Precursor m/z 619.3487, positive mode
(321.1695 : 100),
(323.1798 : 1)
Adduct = [2M+Na]+
Formula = C17H22N4O
Instrument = Bruker timsTOF Pro 2
Collision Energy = stepped 20/40/60 eV
Ccs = 254.4
